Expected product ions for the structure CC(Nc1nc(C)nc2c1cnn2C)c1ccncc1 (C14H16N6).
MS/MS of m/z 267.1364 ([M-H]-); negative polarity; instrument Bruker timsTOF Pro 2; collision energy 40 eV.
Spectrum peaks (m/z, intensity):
78.035 35 C5H4N- / 131.023 38 / 146.047 100 C6H4N5- / 161.082 33 C8H9N4- / 162.077 35 C7H8N5- / 188.097 33 / 251.103 66 C13H11N6- / 252.112 61 C13H12N6-
CCS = 166.9
